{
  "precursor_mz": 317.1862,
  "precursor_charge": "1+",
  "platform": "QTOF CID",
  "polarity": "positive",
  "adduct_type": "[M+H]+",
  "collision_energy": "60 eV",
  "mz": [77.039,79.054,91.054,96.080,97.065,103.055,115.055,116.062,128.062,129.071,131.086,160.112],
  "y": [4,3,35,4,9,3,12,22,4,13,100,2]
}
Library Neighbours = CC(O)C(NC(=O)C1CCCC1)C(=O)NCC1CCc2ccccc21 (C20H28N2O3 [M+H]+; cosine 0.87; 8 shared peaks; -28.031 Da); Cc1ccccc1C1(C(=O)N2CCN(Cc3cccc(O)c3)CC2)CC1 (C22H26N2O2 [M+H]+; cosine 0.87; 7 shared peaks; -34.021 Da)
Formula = C18H24N2O3
Fragments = 131.086 C10H11+, 129.071 C10H9+, 116.062 C9H8+, 115.055 C9H7+, 91.054 C7H7+
Diagnostic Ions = 91.054 = benzyl/tropylium; 77.039 = phenyl
Smiles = NC(=O)C1(CNC(=O)Cc2ccc3c(c2)CCC3)CCOCC1
Name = 4-{[2-(2,3-dihydro-1H-inden-5-yl)acetamido]methyl}oxane-4-carboxamide
